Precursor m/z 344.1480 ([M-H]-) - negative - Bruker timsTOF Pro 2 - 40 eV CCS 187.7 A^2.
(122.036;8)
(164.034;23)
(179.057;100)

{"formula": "C15H19N7O3", "fragments": "179.057 C7H7N4O2-, 122.036 C5H4N3O-", "smiles": "n1cn(CCC(=O)Nc2cn(C)nc2C)c2c(=O)n(C)c(=O)n(C)c12", "name": "N-(1,3-dimethyl-1H-pyrazol-4-yl)-3-(1,3-dimethyl-2,6-dioxo-2,3,6,7-tetrahydro-1H-purin-7-yl)propanamide"}
